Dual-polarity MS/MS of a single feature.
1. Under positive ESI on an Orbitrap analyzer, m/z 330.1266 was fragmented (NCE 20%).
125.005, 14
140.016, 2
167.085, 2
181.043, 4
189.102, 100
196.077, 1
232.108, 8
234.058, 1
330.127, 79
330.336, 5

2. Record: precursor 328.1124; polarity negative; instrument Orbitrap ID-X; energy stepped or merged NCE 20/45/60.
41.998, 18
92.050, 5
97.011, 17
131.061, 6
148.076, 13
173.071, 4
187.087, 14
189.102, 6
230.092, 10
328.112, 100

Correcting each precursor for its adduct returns 329.1193 from 330.1266 as [M+H]+; 329.1197 from 328.1124 as [M-H]-.
Question: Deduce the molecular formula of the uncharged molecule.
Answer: C17H19N3O2S
Question: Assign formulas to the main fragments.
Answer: from the [M-H]- precursor, 230.092 C12H12N3O2-; 187.087 C11H11N2O-; 148.076 C9H10NO-; 97.011 C5H5S-; 41.998 CNO-
Question: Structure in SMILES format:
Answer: c1(C(=O)NN=C(C)c2ccc(NC(=O)CC)cc2)ccc(C)s1
